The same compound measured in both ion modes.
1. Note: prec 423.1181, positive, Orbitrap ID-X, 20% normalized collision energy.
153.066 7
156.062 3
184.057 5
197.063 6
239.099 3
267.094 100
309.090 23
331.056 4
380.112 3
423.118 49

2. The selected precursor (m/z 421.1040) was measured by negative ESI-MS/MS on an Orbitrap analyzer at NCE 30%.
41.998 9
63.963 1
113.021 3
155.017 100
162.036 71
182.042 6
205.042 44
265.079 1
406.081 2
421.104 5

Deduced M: 422.1108 from 423.1181 as [M+H]+; 422.1113 from 421.1040 as [M-H]-.
Question: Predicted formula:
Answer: C20H20F2N2O4S
Question: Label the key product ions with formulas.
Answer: from the [M+H]+ precursor, 309.090 C14H17N2O4S+, 267.094 C13H13F2N2O2+, 197.063 C10H13O2S+, 184.057 C9H8F2NO+, 153.066 C7H9N2O2+
Question: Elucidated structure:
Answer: c1(F)cc(F)ccc1C1(C)NC(=O)N(CCCS(=O)(=O)c2ccc(C)cc2)C1=O
